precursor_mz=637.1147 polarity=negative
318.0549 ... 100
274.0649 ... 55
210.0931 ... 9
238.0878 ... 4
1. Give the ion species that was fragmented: [2M-H]-
2. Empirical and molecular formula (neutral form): C16H14ClNO4
3. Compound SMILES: Clc1ccccc1C1(CNC(=O)c2cc(C(=O)O)co2)CC1
4. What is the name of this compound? 5-({[1-(2-chlorophenyl)cyclopropyl]methyl}carbamoyl)furan-3-carboxylic acid
5. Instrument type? Bruker timsTOF Pro 2
6. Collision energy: stepped 20/40/60 eV
7. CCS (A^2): 249.3
